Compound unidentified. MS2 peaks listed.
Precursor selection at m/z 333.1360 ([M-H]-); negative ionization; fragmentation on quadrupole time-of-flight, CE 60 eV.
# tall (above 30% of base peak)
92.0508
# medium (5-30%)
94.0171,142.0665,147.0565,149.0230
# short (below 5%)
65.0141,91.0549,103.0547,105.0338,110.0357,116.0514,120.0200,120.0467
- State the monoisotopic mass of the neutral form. 334.1430
- Deduce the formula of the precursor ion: C19H17N4O2-
- Key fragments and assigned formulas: 149.0230 C6H3N3O2-, 147.0565 C8H7N2O-, 120.0200 C5H2N3O-, 116.0514 C8H6N-, 110.0357 C4H4N3O-, 103.0547 C8H7-, 94.0171 C4H2N2O-, 92.0508 C6H6N-
- Composition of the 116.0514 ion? C8H6N-
- Which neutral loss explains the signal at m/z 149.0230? C13H14N
- Chemical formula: C19H18N4O2
- How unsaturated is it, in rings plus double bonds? 13
- Groups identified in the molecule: amide; benzene ring; pyrazole
- Proposed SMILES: O=C(NC(Cc1ccccc1)C(=O)Nc1ccccc1)c1cc[nH]n1
